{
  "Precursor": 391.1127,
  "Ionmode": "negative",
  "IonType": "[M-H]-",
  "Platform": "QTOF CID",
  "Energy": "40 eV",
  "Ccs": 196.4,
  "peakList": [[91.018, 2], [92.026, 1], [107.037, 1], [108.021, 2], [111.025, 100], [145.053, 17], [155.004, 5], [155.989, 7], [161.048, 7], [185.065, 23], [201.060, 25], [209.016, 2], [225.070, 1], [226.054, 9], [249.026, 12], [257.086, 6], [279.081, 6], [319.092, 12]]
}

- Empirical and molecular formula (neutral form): C19H21FN2O4S
- Which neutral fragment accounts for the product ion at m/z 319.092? C3H4O2
- Connectivity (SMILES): CC(Oc1cccc(F)c1)C(=O)Nc1ccc(S(=O)(=O)N(C)C2CC2)cc1
